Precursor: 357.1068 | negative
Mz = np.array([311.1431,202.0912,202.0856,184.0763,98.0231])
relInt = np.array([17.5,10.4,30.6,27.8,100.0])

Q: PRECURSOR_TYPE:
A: [M-H]-
Q: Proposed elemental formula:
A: C16H17F3N2O4
Q: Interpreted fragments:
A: 184.0763 C12H10NO-; 98.0231 C2H3F3N-
Q: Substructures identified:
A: carboxylic acid; amide; lactam; benzene ring; trifluoromethyl
Q: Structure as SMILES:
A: OC(=O)c1cccc(CCNC(=O)C2CC(=O)N(CC(F)(F)F)C2)c1
Q: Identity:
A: 3-(2-{[5-oxo-1-(2,2,2-trifluoroethyl)pyrrolidin-3-yl]formamido}ethyl)benzoic acid
Q: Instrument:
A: Bruker timsTOF Pro 2
Q: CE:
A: 40 eV
Q: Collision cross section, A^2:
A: 197.1
